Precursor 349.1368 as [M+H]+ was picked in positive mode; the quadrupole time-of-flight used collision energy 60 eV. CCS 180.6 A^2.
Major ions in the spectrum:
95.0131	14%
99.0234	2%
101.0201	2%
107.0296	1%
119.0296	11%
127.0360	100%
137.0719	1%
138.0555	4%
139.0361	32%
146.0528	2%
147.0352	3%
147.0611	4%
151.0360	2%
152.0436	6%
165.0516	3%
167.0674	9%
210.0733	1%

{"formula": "C18H18F2N2O3", "rdbe": "10", "smiles": "O=C(NCCNC(=O)C1(c2ccc(F)cc2F)CCC1)c1ccco1", "name": "N-(2-{[1-(2,4-difluorophenyl)cyclobutyl]formamido}ethyl)furan-2-carboxamide"}
